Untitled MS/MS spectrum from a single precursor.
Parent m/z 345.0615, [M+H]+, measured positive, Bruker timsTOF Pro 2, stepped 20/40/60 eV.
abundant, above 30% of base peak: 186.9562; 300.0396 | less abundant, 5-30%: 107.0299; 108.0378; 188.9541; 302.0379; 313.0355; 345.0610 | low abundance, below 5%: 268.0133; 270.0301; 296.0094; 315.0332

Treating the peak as [M+H]+ leaves a neutral of 345.0615 - 1.0073 = 344.0542 Da.
Elemental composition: C14H18BrFN2O2, +1.9 ppm, RDBE 6.
So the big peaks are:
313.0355 C13H15BrFN2O+, loss of methanol (CH4O)
300.0396 C13H16BrFNO+, loss of formamide (or NH3 + CO) (CH3NO)
186.9562 C7H5BrF+, loss of C7H14N2O2
108.0378 C7H5F+, loss of C7H14BrN2O2
107.0299 C7H4F+, loss of C7H15BrN2O2
Explained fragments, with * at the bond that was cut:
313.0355 *CC1(C(N)=O)CCCN1Cc1cccc(Br)c1F
300.0396 *C1(COC)CCCN1Cc1cccc(Br)c1F
186.9562 *Cc1cccc(Br)c1F
108.0378 *Cc1cccc(*)c1F
This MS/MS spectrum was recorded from COCC1(C(N)=O)CCCN1Cc1cccc(Br)c1F, which has the formula C14H18BrFN2O2.
